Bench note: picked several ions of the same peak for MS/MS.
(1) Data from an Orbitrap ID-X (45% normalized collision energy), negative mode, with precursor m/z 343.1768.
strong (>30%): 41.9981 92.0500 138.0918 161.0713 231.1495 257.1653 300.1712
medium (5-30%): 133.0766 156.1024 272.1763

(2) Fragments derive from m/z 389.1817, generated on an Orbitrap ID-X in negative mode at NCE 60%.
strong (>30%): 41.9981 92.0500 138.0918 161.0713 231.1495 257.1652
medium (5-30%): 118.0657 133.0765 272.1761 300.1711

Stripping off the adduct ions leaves 344.1841 from 343.1768 as [M-H]-, 344.1835 from 389.1817 as [M+HCOO]-.
1. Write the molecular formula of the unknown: C18H24N4O3
2. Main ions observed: from the [M+HCOO]- precursor, 231.1495 C14H19N2O-, 161.0713 C9H9N2O-, 138.0918 C8H12NO-, 92.0500 C6H6N-, 41.9981 CNO-
3. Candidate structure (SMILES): CC1(c2cccc(NC(=O)CCC3CCNCC3)c2)NC(=O)NC1=O
